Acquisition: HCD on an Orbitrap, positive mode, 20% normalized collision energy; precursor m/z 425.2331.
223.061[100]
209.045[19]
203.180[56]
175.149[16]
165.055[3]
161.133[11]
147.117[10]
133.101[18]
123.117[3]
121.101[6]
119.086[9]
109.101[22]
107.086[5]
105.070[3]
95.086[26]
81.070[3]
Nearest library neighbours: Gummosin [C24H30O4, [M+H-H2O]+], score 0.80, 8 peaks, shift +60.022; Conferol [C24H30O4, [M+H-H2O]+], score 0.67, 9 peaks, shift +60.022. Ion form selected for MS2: [M+H-H2O]+. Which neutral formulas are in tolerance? C17H36FN4O6P (+1.7 ppm), C26H34O6 (+1.9 ppm), C13H35N10O3PS (+2.7 ppm); 57 CHNOPSFCl formulas within 5 ppm. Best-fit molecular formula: C26H34O6. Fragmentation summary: 223.061 C11H11O5+; 203.180 C15H23+; 95.086 C7H11+. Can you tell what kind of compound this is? Phenylpropanoids and polyketides / Coumarins and derivatives. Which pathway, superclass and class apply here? Shikimates and Phenylpropanoids; Coumarins. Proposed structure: O(C)c1cc2ccc(=O)oc2c(OC)c1OCC1C(C)=CCC2C(C)(C)C(O)CCC12C.
